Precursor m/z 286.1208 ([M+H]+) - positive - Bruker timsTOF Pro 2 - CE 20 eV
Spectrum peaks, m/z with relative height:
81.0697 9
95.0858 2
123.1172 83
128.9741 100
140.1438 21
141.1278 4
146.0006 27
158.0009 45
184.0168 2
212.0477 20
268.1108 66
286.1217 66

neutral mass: 285.1132
fragments: 268.1108 C14H19ClNO2+; 158.0009 C6H5ClNO2+; 146.0006 C5H5ClNO2+; 128.9741 C5H2ClO2+; 123.1172 C9H15+
formula: C14H20ClNO3
rdbe: 5
groups: amide, alcohol, pyrrolidine, furan, aryl chloride
smiles: CC(C)CC1(CO)CCCN1C(=O)c1ccoc1Cl
